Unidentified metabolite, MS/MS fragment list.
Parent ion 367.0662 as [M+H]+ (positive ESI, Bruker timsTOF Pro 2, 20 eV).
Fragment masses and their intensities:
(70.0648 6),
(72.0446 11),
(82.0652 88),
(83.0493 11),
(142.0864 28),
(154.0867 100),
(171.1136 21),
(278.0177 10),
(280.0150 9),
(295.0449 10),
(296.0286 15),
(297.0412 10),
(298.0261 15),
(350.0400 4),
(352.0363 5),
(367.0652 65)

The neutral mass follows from [M+H]+ as 367.0662 - 1.0073 = 366.0589 Da.
The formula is C16H19BrN2O3 (+2.8 ppm, RDBE 8).
Fragment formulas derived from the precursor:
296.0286 C13H15BrNO2+, loss of C3H5NO
295.0449 C13H16BrN2O+, loss of C3H4O2
278.0177 C13H13BrNO+, loss of C3H7NO2
171.1136 C8H15N2O2+, loss of C8H5BrO
154.0867 C8H12NO2+, loss of C8H8BrNO
142.0864 C7H12NO2+, loss of C9H8BrNO
83.0493 C5H7O+, loss of C11H13BrN2O2
82.0652 C5H8N+, loss of C11H12BrNO3
72.0446 C3H6NO+, loss of C13H14BrNO2
Structural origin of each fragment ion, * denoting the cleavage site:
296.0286 *OC1(*)CCN(C(=O)Cc2ccc(Br)cc2)CC1
295.0449 *NC1(*)CCN(C(=O)Cc2ccc(Br)cc2)CC1
278.0177 *C1(*)CCN(C(=O)Cc2ccc(Br)cc2)CC1
171.1136 *N1CCC2(CC1)NC(=O)C(C)O2
Candidate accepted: CC1OC2(CCN(C(=O)Cc3ccc(Br)cc3)CC2)NC1=O, C16H19BrN2O3.
